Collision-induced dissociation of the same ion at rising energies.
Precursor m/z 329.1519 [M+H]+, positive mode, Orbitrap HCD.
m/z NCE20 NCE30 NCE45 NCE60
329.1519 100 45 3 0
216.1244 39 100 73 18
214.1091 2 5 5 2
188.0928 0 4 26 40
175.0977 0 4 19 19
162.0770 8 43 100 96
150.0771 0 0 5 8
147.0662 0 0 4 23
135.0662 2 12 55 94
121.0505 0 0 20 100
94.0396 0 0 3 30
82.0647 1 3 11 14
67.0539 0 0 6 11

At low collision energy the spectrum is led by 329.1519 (C16H18FN6O+); at high energy, 121.0505 (C5H5N4+) takes over.
Question: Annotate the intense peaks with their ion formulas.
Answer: 216.1244 C11H14N5+, 188.0928 C9H10N5+, 175.0977 C9H11N4+, 162.0770 C7H8N5+, 147.0662 C7H7N4+, 135.0662 C6H7N4+, 121.0505 C5H5N4+, 82.0647 C5H8N+
Question: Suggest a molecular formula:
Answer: C16H17FN6O
Question: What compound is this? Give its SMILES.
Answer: n1nc(C)n2ccnc(N3CCC(COc4ccc(F)cn4)C3)c12
